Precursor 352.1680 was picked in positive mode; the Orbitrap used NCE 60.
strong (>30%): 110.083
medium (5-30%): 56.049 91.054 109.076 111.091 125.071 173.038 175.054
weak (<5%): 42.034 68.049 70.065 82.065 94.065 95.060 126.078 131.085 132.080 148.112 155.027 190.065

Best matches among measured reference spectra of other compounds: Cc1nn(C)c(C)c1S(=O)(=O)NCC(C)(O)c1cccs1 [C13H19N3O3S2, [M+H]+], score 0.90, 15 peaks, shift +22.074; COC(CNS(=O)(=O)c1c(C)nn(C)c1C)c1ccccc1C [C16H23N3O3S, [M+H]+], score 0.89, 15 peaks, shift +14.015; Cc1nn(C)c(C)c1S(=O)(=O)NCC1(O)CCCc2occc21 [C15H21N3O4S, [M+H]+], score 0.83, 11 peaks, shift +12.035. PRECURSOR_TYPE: [M+H]+. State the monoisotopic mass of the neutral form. 351.1617. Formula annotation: C17H25N3O3S. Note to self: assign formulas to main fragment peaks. 175.054 C6H11N2O2S+, 173.038 C6H9N2O2S+, 111.091 C6H11N2+, 110.083 C6H10N2+, 109.076 C6H9N2+. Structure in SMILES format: CCC(CNS(=O)(=O)c1c(C)nn(C)c1C)(OC)c1ccccc1. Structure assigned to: N-(2-methoxy-2-phenylbutyl)-1,3,5-trimethyl-1H-pyrazole-4-sulfonamide.
